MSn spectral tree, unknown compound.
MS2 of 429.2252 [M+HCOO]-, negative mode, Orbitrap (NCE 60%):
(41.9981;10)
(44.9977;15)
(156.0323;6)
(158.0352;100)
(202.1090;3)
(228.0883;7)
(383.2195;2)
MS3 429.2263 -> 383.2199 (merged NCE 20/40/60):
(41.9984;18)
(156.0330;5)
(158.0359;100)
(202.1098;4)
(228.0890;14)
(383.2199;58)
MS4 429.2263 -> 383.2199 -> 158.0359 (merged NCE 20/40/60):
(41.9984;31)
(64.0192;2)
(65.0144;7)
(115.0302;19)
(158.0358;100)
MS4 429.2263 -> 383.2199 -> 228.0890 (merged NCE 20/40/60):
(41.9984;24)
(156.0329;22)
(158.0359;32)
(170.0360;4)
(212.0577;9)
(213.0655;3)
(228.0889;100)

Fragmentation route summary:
C21H29N6O4- -(CH2O2)-> C20H27N6O2- -(C9H17NO)-> C11H10N5O-
1. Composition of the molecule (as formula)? C20H28N6O2
2. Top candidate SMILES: C1COCCC1C1CCN(C(=O)Nc2cccc(-n3cnc(N(C)C)n3)c2)C1
